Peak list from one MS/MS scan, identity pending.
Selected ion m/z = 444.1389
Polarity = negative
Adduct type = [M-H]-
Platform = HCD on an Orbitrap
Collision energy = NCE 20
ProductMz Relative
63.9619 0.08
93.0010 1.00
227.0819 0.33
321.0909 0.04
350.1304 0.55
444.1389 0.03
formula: C22H24FN3O4S
smiles: CCS(=O)(=O)N1CCCc2cc(NC(=O)C3CC(=O)N(c4ccc(F)cc4)C3)ccc21
